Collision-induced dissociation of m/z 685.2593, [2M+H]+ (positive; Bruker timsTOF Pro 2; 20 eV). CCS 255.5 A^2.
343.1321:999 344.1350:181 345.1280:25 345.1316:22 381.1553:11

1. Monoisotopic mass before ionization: 342.1249
2. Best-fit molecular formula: C15H22N2O5S
3. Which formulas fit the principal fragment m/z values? 343.1321 C15H23N2O5S+
